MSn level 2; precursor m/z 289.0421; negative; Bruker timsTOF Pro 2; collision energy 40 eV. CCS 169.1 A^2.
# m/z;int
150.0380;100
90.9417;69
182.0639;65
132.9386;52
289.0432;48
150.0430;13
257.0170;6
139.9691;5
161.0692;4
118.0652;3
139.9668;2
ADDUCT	[M-H]-
PRECURSOR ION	C11H14ClN2O3S-
FRAGMENTS	257.0170 C10H10ClN2O2S-, 139.9691 C4N2O2S-, 132.9386 C3ClNOS-
FORMULA	C11H15ClN2O3S
GROUPS	amide, phenol, methoxy, aryl chloride
SMILES	c1(O)nsc(C(=O)NCC2(OC)CCCC2)c1Cl
